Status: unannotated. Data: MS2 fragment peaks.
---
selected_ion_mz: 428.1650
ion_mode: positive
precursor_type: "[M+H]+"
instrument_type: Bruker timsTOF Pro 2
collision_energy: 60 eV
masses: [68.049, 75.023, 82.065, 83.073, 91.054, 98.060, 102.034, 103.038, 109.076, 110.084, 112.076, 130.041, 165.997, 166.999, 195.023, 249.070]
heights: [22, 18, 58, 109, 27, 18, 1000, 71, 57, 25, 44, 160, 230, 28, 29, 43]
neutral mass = 427.1566
precursor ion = C22H26N3O4S+
fragments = 165.997 C7H4NO2S+, 109.076 C6H9N2+, 102.034 C7H4N+, 83.073 C5H9N+, 82.065 C5H8N+
formula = C22H25N3O4S
groups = amide, nitrile, sulfonamide, benzene ring, piperidine
name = 1-(4-cyanobenzenesulfonyl)-N-[2-(4-methylphenoxy)ethyl]piperidine-4-carboxamide
smiles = Cc1ccc(OCCNC(=O)C2CCN(S(=O)(=O)c3ccc(C#N)cc3)CC2)cc1
